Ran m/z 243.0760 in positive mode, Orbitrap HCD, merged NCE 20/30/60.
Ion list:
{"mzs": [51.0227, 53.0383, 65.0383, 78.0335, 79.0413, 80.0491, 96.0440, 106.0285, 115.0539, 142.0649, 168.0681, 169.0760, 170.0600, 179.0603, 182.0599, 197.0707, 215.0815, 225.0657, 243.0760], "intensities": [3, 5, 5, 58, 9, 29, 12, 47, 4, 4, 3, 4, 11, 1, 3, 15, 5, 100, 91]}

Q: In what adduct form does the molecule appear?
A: [M+H]+
Q: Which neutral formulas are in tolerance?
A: C11H12F2N2S (-0.8 ppm), C13H10N2O3 (-1.7 ppm), C7H11N6O2P (+2.5 ppm), C8H19ClN2S2 (+3.7 ppm); 9 CHNOPSFCl formulas within 5 ppm
Q: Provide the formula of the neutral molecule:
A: C13H10N2O3
Q: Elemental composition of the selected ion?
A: C13H11N2O3+
Q: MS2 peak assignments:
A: 225.0657 C13H9N2O2+, 197.0707 C12H9N2O+, 106.0285 C6H4NO+, 80.0491 C5H6N+, 78.0335 C5H4N+
Q: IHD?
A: 10
Q: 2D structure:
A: O=C(O)c1cccc(NC(=O)c2cccnc2)c1
